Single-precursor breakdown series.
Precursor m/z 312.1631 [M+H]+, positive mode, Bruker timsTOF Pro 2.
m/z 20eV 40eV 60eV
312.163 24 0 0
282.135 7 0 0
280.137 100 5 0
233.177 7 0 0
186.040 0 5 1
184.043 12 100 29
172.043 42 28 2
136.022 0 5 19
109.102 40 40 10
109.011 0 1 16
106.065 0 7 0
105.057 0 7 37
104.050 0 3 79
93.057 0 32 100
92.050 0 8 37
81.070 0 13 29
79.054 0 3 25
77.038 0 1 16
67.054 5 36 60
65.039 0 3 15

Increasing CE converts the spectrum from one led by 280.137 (C15H22NO2S+) to one led by 93.057 (C6H7N+).
Candidate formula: C16H25NO3S
In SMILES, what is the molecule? COCCC1(CNc2ccccc2S(C)(=O)=O)CCCC1
Name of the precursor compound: 2-methanesulfonyl-N-{[1-(2-methoxyethyl)cyclopentyl]methyl}aniline
